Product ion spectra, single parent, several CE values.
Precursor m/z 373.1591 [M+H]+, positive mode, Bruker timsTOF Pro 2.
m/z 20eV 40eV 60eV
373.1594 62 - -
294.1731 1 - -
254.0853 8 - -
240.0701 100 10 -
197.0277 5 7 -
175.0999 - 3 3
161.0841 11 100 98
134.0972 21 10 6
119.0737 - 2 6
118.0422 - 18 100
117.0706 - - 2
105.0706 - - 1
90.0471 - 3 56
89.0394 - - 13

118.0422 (C8H6O+) becomes the base peak at high energy, while 240.0701 (C11H14NO3S+) holds that role at low energy.
1. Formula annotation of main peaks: 240.0701 C11H14NO3S+; 161.0841 C10H11NO+; 134.0972 C9H12N+; 118.0422 C8H6O+; 90.0471 C7H6+; 89.0394 C7H5+
2. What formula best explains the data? C20H24N2O3S
3. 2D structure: CN1CCN(C(=O)c2ccc(CS(C)(=O)=O)cc2)C(c2ccccc2)C1
